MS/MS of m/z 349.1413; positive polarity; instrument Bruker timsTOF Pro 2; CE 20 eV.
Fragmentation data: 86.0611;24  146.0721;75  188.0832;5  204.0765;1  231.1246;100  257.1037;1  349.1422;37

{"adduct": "[M+H]+", "formula": "C18H16N6O2", "smiles": "N#Cc1c[nH]c(C(=O)N2CCOCC2c2ncnn2-c2ccccc2)c1", "name": "5-[3-(1-phenyl-1H-1,2,4-triazol-5-yl)morpholine-4-carbonyl]-1H-pyrrole-3-carbonitrile"}
